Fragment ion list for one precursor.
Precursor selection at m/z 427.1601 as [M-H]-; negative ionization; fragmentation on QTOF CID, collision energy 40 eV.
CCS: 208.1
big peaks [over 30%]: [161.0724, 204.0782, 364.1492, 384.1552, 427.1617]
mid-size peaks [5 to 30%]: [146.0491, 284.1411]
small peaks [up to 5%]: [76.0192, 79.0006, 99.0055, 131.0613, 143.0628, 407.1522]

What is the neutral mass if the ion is [M-H]-? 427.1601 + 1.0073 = 428.1674 Da.
Accurate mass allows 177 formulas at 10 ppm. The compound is C19H23F3N4O4 (+0.6 ppm, 9 rings plus double bonds).
So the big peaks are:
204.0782 C10H10N3O2-, loss of C9H12F3NO2
79.0006 C2HF2O-, loss of C17H21FN4O3
Substructure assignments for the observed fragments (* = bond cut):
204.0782 *c1cnc2c(c1)c(=O)[nH]c(=O)n2CCC
Candidate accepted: CCCn1c(=O)[nH]c(=O)c2cc(C(=O)NC3CCCC(OCC(F)(F)F)C3)cnc21, C19H23F3N4O4.
